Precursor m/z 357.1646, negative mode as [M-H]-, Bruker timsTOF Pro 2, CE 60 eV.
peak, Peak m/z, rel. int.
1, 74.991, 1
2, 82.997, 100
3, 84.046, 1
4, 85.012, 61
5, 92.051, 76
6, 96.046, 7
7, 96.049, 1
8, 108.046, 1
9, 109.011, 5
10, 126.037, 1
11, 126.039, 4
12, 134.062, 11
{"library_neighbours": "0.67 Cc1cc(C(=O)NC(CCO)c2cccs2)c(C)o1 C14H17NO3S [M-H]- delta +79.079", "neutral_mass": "358.1715", "formula": "C20H26N2O2S", "rdbe": "9", "groups": "amide, benzene ring, thiophene", "name": "3-[(4-tert-butylphenyl)formamido]-N-[1-(thiophen-2-yl)ethyl]propanamide", "smiles": "CC(NC(=O)CCNC(=O)c1ccc(C(C)(C)C)cc1)c1cccs1"}
